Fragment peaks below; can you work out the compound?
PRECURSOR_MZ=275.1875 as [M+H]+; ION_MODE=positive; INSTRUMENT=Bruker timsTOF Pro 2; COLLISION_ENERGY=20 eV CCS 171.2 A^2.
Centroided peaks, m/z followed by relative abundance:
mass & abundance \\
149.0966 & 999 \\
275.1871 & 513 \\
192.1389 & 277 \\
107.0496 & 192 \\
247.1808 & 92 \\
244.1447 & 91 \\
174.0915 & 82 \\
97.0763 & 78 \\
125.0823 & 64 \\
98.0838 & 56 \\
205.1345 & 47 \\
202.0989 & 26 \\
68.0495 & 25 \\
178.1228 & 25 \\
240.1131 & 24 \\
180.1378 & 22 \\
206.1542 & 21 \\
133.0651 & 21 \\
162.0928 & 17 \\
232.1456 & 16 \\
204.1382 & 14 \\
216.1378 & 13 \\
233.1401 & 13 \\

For [M+H]+ the neutral molecule weighs 275.1875 - 1.0073 = 274.1802.
9 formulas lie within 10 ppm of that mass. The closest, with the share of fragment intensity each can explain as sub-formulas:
C12H23FN4O2 -1.0 ppm, 26%
C15H22N4O +3.1 ppm, 99%
C8H19FN10 +8.8 ppm, 27%
Anyone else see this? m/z 202.0989 fits C11H12N3O+ from C15H22N4O but nothing from C8H19FN10.
best_formula=C15H22N4O ppm_error=+3.1 rdbe=7
Fragments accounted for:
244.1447 C14H18N3O+, loss of methylamine (CH5N)
192.1389 C12H18NO+, loss of C3H5N3
174.0915 C11H12NO+, loss of C4H11N3
149.0966 C10H13O+, loss of C5H10N4
125.0823 C5H9N4+, loss of C10H14O
107.0496 C7H7O+, loss of C8H16N4
Each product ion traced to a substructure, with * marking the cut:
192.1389 *CN(C)Cc1cccc(OC(C)C)c1
149.0966 *Cc1cccc(OC(C)C)c1
125.0823 *N(C)Cc1cn(C)nn1
107.0496 *Cc1cccc(O*)c1
In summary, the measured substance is CC(C)Oc1cccc(CN(C)Cc2cn(C)nn2)c1, of composition C15H22N4O.
